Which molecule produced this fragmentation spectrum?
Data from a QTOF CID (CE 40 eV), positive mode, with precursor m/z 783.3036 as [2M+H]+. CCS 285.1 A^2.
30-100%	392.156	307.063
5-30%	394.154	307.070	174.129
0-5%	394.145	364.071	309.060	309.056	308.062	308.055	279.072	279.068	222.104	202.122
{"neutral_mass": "391.1467", "precursor_ion": "C42H43N10O2S2+", "formula": "C21H21N5OS", "rdbe": "14", "smiles": "O=C(C(Sc1nnc2[nH]c3ccccc3n12)c1ccccc1)N1CCCCC1"}
